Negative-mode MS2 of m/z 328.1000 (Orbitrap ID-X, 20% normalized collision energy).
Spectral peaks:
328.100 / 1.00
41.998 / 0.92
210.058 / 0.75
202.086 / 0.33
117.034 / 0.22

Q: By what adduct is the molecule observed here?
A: [M-H]-
Q: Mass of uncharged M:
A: 329.1086
Q: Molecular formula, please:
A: C18H19NO3S
Q: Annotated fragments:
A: 210.058 C10H12NO2S-, 202.086 C12H12NO2-, 41.998 CNO-
Q: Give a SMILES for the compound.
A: O=C(NCCC(CCO)c1cccs1)c1cc2ccccc2o1
